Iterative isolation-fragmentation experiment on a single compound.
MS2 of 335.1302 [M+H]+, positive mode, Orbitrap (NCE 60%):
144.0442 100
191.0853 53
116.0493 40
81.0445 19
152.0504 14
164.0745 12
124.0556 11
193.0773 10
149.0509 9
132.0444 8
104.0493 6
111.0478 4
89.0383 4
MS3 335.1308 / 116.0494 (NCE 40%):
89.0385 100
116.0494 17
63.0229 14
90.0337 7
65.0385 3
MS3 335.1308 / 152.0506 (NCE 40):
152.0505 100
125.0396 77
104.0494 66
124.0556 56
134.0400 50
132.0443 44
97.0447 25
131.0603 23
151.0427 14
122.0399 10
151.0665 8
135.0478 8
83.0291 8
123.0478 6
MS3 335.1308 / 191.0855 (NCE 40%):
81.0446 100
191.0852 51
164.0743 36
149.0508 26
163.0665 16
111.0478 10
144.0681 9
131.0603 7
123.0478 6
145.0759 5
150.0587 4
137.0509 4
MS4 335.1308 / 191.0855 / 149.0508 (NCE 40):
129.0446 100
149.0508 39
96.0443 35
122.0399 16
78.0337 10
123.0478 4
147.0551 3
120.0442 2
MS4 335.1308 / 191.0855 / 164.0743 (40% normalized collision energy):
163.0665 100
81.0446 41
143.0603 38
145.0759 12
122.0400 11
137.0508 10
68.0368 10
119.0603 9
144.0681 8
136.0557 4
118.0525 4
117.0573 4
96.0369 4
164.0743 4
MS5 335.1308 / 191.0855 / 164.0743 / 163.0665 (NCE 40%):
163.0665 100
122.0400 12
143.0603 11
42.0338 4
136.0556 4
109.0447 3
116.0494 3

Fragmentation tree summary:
C19H16FN4O+, minus C11H10FN3O gives C8H6N+
Q: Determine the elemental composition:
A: C19H15FN4O
Q: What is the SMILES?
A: c1(C#N)cccc(C(=O)Nc2ccc(-n3ccnc3C)c(F)c2)c1C
